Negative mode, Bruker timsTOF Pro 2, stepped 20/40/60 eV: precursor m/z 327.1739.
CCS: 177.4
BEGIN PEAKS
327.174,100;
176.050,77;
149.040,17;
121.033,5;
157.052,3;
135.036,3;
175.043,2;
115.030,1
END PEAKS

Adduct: [M-H]-
Candidate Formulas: C17H21FN6 (0.0 ppm), C19H24F4 (-0.7 ppm), C14H30F2N2S2 (-2.0 ppm), C13H29FN2O4S (-6.2 ppm), C11H23F3N6O2 (-7.0 ppm); 36 CHNOPSFCl formulas within 10 ppm
Formula: C17H21FN6
Fragments: 121.033 C7H4FN-
Groups: aniline nitrogen; benzene ring; pyrazole; aryl fluoride
Smiles: CCCn1nc(C)c(CNc2ccc(F)c(-c3nc[nH]n3)c2)c1C
